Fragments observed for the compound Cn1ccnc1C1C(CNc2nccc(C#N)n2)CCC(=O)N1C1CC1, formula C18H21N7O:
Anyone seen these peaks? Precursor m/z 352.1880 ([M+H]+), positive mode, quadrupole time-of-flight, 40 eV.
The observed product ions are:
83.061 (7) C4H7N2+
95.060 (8) C5H7N2+
121.076 (33) C7H9N2+
133.051 (8) C6H5N4+
133.076 (32) C8H9N2+
135.092 (27) C8H11N2+
138.091 (4) C8H12NO+
147.092 (11) C9H11N2+
150.092 (19) C9H12NO+
163.087 (100) C9H11N2O+
175.087 (18) C10H11N2O+
202.134 (5) C12H16N3+
220.144 (15) C12H18N3O+
253.118 (3) C13H13N6+
295.130 (3) C15H15N6O+
CCS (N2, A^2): 177.1
